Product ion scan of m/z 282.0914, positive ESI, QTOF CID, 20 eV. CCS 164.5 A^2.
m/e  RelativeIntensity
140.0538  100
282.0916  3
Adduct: [M+H]+
Formula: C12H15N3O3S
Precursor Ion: C12H16N3O3S+
Rdbe: 7
Groups: amide; methoxy; thiazole
Smiles: COc1cc(C(=O)NC(C)(C)c2nc(C)cs2)on1
